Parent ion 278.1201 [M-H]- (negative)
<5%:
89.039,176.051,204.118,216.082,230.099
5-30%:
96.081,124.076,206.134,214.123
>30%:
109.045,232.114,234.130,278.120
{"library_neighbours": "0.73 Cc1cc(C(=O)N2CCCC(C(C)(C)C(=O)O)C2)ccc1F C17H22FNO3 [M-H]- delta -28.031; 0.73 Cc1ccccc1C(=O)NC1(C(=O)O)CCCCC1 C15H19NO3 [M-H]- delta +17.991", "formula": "C15H18FNO3", "neutral_losses": "CO2 (carbon dioxide) to 234.130; CH2O2 (formic acid (or H2O + CO)) to 232.114", "rdbe": "7", "smiles": "Cc1cc(F)cc(C(=O)N2CCCC(C)C2C(=O)O)c1", "instrument": "Bruker timsTOF Pro 2", "collision_energy": "20 eV", "ccs": "165.3"}
